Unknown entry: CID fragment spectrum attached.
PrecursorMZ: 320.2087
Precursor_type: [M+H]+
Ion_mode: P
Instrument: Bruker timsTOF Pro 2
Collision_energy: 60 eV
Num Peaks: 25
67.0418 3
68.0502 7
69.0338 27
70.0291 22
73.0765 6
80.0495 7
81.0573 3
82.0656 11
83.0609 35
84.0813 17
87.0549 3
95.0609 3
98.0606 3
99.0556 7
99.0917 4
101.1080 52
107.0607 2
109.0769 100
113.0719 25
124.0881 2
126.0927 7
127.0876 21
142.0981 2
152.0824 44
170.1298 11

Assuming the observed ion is [M+H]+, M is 320.2087 - 1.0073 = 319.2014 Da.
Candidates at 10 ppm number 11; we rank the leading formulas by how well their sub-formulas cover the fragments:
C16H25N5O2 +1.9 ppm, 100%
C11H23F2N9 -9.5 ppm, 100%
C11H26ClN9 +4.6 ppm, 99%
C14H24F3N5 +9.5 ppm, 97%
Tied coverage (C16H25N5O2 / C11H23F2N9). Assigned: C16H25N5O2 | +1.9 ppm | RDBE 7
Product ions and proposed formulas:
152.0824 C7H10N3O+, loss of C9H16N2O
113.0719 C5H9N2O+, loss of C11H17N3O
109.0769 C6H9N2+, loss of C10H17N3O2
101.1080 C5H13N2+, loss of C11H13N3O2
83.0609 C4H7N2+, loss of C12H19N3O2
70.0291 C3H4NO+, loss of C13H22N4O
69.0338 C4H5O+, loss of C12H21N5O
These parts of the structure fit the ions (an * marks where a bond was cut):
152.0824 *C(=O)NCCn1cc(C)cn1
109.0769 *CCn1cc(C)cn1
101.1080 *N1CCCN(*)CC1
83.0609 *n1cc(C)cn1
Structure: Cc1cnn(CCNC(=O)N2CCCN(C(=O)C3CC3)CC2)c1 (C16H25N5O2).
